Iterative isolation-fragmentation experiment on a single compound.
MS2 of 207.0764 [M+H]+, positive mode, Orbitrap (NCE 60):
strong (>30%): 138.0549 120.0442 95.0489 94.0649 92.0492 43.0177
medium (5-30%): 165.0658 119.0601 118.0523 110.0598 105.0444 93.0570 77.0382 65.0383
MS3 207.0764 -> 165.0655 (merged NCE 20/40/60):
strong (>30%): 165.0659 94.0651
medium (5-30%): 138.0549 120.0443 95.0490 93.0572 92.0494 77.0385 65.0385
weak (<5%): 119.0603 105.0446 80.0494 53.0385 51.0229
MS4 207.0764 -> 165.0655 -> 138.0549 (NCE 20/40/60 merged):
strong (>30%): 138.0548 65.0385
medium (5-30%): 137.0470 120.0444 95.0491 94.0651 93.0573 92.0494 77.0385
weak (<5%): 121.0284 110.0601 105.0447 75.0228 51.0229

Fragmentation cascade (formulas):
C10H11N2O3+ -(C2H2O)-> C8H9N2O2+ -(CHN)-> C7H8NO2+
Which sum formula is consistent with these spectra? C10H10N2O3. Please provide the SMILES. O=C1CCNc2ccc(C(=O)O)cc2N1.
